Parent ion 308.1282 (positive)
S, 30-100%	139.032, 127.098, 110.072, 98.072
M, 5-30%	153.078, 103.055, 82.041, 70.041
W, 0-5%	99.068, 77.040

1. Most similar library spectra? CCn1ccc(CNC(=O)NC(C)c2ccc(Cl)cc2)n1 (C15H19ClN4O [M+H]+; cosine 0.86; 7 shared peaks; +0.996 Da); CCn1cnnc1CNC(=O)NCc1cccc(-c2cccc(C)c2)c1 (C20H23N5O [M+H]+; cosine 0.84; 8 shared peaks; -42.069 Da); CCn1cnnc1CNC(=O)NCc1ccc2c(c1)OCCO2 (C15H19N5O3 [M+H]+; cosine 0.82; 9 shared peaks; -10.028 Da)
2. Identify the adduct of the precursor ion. [M+H]+
3. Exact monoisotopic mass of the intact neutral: 307.1200
4. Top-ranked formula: C14H18ClN5O
5. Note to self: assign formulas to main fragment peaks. 139.032 C8H8Cl+; 127.098 C5H11N4+; 110.072 C5H8N3+
6. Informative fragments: 77.040 = phenyl
7. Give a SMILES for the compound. CCn1ncnc1CNC(=O)NC(C)c1ccc(Cl)cc1
8. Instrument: Bruker timsTOF Pro 2
9. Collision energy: 40 eV
10. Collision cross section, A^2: 171.5
